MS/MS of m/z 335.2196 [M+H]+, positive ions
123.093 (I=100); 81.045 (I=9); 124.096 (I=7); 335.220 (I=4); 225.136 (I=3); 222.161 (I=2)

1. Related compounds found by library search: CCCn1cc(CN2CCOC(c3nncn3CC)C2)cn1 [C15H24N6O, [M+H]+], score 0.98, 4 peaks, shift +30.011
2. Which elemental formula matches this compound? C16H26N6O2
3. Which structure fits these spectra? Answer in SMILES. CCn1c(C2CC(OC)CN2Cc2cnn(C(C)C)c2)n[nH]c1=O
4. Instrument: Bruker timsTOF Pro 2
5. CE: 20 eV
6. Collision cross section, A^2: 182.1
